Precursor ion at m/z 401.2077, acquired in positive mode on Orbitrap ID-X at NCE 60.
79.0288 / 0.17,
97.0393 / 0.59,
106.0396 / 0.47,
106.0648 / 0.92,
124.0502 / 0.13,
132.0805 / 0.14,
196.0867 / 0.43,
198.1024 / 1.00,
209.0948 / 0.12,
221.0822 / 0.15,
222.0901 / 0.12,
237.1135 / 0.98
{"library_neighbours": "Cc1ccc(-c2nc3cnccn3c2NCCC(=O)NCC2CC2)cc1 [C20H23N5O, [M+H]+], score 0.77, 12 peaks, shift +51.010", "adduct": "[M+H]+", "neutral_mass": "400.2012", "candidate_formulas": "C14H30ClFN6O4 (+0.8 ppm), C23H24N6O (-1.8 ppm), C12H29FN8O4S (-3.1 ppm), C25H33ClS (+3.2 ppm); 43 CHNOPSFCl formulas within 5 ppm", "formula": "C23H24N6O", "fragments": "237.1135 C14H13N4+, 196.0867 C12H10N3+, 106.0648 C7H8N+", "smiles": "Cc1ccc(-c2nc3cnccn3c2NCCC(=O)NC(C)c2ccccn2)cc1"}
